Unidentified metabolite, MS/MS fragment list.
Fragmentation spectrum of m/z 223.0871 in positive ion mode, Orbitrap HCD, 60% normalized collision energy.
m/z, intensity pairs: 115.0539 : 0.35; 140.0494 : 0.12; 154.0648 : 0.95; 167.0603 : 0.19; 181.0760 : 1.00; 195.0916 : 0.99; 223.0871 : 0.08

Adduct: [M+H-H2O]+
Formula: C14H12N2O2
Np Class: Alkaloids > Tryptophan alkaloids
Name: 3-(9H-pyrido(3,4-b)indol-1-yl)propanoic acid
Smiles: c1ccc2[nH]c3c(CCC(=O)O)nccc3c2c1
